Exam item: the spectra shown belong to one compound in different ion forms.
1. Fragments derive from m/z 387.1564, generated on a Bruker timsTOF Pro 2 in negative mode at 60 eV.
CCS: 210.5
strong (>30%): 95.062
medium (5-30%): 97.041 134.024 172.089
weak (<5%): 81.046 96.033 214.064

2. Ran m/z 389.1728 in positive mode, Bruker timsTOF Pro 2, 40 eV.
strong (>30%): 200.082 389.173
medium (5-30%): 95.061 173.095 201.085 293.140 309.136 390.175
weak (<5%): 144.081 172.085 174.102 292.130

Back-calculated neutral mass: 388.1637 from 387.1564 as [M-H]-; 388.1655 from 389.1728 as [M+H]+.
FORMULA	C21H20N6O2
FRAGMENTS	from the [M+H]+ precursor, 309.136 C17H17N4O2+, 293.140 C17H17N4O+, 200.082 C11H10N3O+, 95.061 C5H7N2+
SMILES	Cc1cc(C)n(-c2ccc(C(=O)Nc3ccc(Oc4cc(C)[nH]n4)cc3)cn2)n1
NAME	6-(3,5-dimethyl-1H-pyrazol-1-yl)-N-{4-[(5-methyl-1H-pyrazol-3-yl)oxy]phenyl}pyridine-3-carboxamide
